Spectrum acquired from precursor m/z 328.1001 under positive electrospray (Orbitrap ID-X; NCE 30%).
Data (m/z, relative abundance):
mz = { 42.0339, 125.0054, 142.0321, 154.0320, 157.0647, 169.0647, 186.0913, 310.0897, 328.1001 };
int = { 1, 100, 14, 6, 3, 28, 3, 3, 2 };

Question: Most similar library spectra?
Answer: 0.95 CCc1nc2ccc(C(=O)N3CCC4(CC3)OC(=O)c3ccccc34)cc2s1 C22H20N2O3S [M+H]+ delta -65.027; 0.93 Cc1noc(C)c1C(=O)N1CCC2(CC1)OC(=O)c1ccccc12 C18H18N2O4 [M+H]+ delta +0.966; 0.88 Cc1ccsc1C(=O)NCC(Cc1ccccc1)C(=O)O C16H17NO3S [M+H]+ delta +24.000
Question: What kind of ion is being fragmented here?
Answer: [M+H]+
Question: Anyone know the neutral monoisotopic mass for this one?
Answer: 327.0929
Question: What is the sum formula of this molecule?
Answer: C18H17NO3S
Question: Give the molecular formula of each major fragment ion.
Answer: 169.0647 C12H9O+, 142.0321 C6H8NOS+, 125.0054 C6H5OS+
Question: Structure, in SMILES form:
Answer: c1c(C)csc1C(=O)N1CCC2(CC1)OC(=O)c1ccccc12
